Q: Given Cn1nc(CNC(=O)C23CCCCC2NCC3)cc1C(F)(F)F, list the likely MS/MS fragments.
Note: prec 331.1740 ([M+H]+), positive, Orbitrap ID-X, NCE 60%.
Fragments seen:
Small peaks (≤ 5 %): [79.054 81.070 82.065 122.097 181.059]
Mid-size peaks (5–30 %): [67.054 95.085 163.048]
Big peaks (> 30 %): [124.112]
